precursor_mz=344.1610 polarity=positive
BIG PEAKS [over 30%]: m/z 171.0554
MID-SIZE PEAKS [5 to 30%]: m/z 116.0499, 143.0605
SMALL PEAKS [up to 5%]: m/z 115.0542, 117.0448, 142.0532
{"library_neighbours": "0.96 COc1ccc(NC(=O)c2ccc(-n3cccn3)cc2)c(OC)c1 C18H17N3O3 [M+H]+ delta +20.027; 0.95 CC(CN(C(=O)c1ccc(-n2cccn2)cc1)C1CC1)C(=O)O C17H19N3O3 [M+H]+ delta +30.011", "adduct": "[M+H]+", "neutral_mass": "343.1532", "formula": "C18H21N3O4", "fragments": "171.0554 C10H7N2O+, 143.0605 C9H7N2+, 116.0499 C8H6N+", "groups": "carboxylic acid, amide, benzene ring, pyrazole", "smiles": "O=C(O)CCN(C(=O)c1ccc(-n2cccn2)cc1)C1CCOCC1", "instrument": "Bruker timsTOF Pro 2", "collision_energy": "40 eV", "ccs": "183.8"}
